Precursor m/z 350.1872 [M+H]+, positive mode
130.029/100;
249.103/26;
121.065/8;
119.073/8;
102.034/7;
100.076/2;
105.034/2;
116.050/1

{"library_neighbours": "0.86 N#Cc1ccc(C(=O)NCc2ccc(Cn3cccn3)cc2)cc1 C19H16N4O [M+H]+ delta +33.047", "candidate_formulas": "C21H23N3O2 (+2.6 ppm), C18H24F5N (-8.5 ppm), C14H28N3O5P (+9.4 ppm); 38 CHNOPSFCl formulas within 10 ppm", "formula": "C21H23N3O2", "fragments": "249.103 C16H13N2O+, 130.029 C8H4NO+, 119.073 C8H9N+, 102.034 C7H4N+", "smiles": "CC1CN(Cc2cccc(CNC(=O)c3cccc(C#N)c3)c2)CCO1", "name": "3-cyano-N-({3-[(2-methylmorpholin-4-yl)methyl]phenyl}methyl)benzamide", "instrument": "Bruker timsTOF Pro 2", "collision_energy": "40 eV", "ccs": "183.9"}
